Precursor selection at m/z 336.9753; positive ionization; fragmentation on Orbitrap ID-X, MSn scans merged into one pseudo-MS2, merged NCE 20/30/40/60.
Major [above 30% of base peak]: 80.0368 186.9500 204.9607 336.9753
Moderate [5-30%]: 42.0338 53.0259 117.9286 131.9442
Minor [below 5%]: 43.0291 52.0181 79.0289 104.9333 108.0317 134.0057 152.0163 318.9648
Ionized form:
[M+H]+
Composition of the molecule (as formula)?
C12H9BrN4OS
Formula, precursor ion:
C12H10BrN4OS+
What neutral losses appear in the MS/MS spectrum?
H2O (water) to 318.9648
Putative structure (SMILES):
Cn1cc(Br)c(C(=O)Nc2nc3ccccc3s2)n1
